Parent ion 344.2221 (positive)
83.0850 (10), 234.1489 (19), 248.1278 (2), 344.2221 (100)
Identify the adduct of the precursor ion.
[M+H]+
Chemical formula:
C21H29NO3
Composition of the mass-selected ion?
C21H30NO3+
Detected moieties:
ester; amide; benzene ring
Any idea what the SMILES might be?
Cc1cc(OC(=O)C2CCCCC2)ccc1NC(=O)C1CCCCC1
Instrument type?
Orbitrap ID-X
Which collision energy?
20% (normalized)
